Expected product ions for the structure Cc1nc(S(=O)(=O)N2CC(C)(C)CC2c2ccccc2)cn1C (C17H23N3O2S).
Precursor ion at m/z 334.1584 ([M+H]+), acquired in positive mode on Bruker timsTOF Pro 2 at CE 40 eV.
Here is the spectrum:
91.055 -> I=117 "C7H7+"
95.061 -> I=29 "C5H7N2+"
115.055 -> I=104 "C9H7+"
117.071 -> I=1000 "C9H9+"
129.071 -> I=25 "C10H9+"
130.079 -> I=27 "C10H10+"
131.086 -> I=115 "C10H11+"
144.094 -> I=25 "C11H12+"
159.023 -> I=450
159.118 -> I=88 "C12H15+"
176.050 -> I=75
177.033 -> I=36
